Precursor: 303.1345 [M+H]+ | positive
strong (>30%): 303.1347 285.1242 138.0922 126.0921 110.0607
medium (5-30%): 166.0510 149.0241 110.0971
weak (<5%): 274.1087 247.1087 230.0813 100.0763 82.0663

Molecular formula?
C16H18N2O4
Write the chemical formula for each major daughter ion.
285.1242 C16H17N2O3+; 149.0241 C8H5O3+; 138.0922 C8H12NO+; 126.0921 C7H12NO+; 110.0607 C6H8NO+
How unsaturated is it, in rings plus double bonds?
9
Which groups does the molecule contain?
carboxylic acid, amide, benzene ring
Enter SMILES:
CCc1noc(CC)c1CNC(=O)c1cccc(C(=O)O)c1
Instrument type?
Bruker timsTOF Pro 2
Collision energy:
20 eV
CCS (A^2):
175.7
